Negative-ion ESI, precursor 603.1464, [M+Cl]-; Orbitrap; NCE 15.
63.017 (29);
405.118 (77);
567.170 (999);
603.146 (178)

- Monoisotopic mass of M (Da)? 568.1792
- Formula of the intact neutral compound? C26H32O14
- Which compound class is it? Stilbene glycosides
- Biosynthetic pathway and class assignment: Shikimates and Phenylpropanoids; Stilbenoids
- Identity: Mulberroside A
- Any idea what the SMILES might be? c1cc(OC2OC(CO)C(O)C(O)C2O)cc(O)c1C=Cc1cc(O)cc(OC2OC(CO)C(O)C(O)C2O)c1
- Known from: Morus alba, Morus nigra, among others
